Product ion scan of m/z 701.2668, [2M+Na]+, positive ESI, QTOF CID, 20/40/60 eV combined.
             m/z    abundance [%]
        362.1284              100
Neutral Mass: 339.1383
Formula: C19H18FN3O2
Precursor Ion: C38H36F2N6NaO4+
